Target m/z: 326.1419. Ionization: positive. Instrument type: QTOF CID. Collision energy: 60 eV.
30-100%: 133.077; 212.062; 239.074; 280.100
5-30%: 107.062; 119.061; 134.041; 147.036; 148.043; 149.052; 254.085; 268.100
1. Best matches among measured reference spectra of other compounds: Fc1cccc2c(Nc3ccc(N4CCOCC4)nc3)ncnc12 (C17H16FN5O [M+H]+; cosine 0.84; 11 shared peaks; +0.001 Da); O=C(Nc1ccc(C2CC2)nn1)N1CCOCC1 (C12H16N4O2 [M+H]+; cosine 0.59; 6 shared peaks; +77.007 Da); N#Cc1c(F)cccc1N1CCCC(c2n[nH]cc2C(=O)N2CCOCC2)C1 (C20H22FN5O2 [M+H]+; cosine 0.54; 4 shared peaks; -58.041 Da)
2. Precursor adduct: [M+H]+
3. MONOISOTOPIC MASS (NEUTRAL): 325.1339
4. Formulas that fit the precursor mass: C11H24ClN5O2S (+2.2 ppm), C17H16FN5O (+2.3 ppm), C18H25Cl2N (-5.5 ppm), C13H22ClF2N3O2 (-6.9 ppm), C14H22F3NO2S (+7.0 ppm); 38 CHNOPSFCl formulas within 10 ppm
5. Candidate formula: C17H16FN5O
6. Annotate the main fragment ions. 280.100 C15H11FN5+, 239.074 C13H8FN4+, 147.036 C8H4FN2+
7. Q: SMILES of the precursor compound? Fc1ccc2ncnc(Nc3ccc(N4CCOCC4)nc3)c2c1
